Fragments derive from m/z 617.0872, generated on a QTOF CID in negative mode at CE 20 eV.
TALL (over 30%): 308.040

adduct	[2M-H]-
neutral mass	309.0471
formula	C14H12FNO4S
precursor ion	C28H23F2N2O8S2-
fragments	308.040 C14H11FNO4S-
